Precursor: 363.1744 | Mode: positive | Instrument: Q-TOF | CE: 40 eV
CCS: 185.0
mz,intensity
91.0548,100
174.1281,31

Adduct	[M+H]+
Formula	C19H26N2O3S
Fragments	174.1281 C12H16N+, 91.0548 C7H7+
Smiles	Cc1cc(S(=O)(=O)N(C)C2CCN(Cc3ccccc3)CC2)c(C)o1
